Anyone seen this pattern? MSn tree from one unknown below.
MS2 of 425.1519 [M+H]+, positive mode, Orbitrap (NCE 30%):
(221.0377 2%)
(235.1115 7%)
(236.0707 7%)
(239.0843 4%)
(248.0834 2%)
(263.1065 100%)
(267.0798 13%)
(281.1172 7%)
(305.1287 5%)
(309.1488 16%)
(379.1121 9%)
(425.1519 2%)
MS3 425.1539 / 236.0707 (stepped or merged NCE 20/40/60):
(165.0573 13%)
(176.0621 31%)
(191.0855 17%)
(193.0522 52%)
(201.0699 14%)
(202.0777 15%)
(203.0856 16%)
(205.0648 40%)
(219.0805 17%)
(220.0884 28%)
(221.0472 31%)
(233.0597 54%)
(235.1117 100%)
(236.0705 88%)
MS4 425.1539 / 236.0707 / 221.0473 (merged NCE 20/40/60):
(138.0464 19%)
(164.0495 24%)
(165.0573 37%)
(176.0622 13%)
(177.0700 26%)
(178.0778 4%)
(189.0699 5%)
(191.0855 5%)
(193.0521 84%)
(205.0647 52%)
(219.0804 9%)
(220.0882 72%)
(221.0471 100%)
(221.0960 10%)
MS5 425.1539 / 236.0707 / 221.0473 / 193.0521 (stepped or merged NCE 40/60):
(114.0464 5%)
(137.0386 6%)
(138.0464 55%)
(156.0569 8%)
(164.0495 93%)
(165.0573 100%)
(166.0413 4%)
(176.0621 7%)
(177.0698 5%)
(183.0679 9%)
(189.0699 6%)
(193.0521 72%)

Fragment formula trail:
C23H25N2O4S+, minus C8H15NO2S gives C15H10NO2+, minus CH3 gives C14H7NO2+, minus CO gives C13H7NO+
1. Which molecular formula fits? C23H24N2O4S
2. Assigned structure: N1=C2SCC(=O)N2C(c2c(OC)ccc3ccccc23)C(C(=O)OCC)=C1CCC
3. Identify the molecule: ETHYL 5-(2-METHOXYNAPHTHALEN-1-YL)-3-OXO-7-PROPYL-2H,3H,5H-[1,3]THIAZOLO[3,2-A]PYRIMIDINE-6-CARBOXYLATE
